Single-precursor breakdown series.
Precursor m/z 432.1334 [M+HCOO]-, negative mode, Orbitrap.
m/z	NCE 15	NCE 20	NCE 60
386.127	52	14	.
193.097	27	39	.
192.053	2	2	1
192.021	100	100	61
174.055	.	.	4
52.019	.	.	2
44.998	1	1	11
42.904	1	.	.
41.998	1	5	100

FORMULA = C20H22ClN3O3
SMILES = O=C(NC1CC(=O)N(c2ccc(Cl)cc2)C1)N(CCO)Cc1ccccc1
